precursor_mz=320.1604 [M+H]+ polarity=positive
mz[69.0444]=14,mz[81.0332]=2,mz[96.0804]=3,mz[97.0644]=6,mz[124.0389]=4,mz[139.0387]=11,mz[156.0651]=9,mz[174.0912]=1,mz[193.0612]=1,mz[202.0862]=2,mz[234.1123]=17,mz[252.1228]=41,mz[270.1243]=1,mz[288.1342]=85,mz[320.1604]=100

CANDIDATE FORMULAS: C16H21N3O4 (-0.3 ppm), C9H21N9O2S (-2.4 ppm), C9H18FN9O3 (+4.6 ppm); 16 CHNOPSFCl formulas within 5 ppm
FORMULA: C16H21N3O4
SMILES: COCc1ccc(C(=O)NC2CC(Cn3ccnc3)CC2O)o1
INSTRUMENT: Orbitrap ID-X
COLLISION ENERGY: 20% (normalized)
